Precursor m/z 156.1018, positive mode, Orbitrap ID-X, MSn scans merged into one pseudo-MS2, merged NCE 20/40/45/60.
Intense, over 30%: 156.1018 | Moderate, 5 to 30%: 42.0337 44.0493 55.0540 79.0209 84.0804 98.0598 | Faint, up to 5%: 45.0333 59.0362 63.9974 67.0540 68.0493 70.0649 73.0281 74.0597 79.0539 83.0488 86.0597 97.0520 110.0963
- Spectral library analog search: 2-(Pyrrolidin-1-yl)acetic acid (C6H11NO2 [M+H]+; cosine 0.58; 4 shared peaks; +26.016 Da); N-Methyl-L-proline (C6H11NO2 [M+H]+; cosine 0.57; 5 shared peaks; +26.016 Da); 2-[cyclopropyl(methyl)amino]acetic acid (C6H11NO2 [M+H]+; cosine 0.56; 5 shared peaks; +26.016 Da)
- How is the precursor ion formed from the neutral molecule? [M+H]+
- What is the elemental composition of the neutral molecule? C8H13NO2
- Which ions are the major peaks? 98.0598 C5H8NO+, 84.0804 C5H10N+, 55.0540 C4H7+, 44.0493 C2H6N+, 42.0337 C2H4N+
- What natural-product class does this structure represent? Alkaloids > Ornithine alkaloids
- Predicted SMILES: C1C(O)CC2C3OC3C1N2C
- Known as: Scopine
- Most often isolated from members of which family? Solanaceae
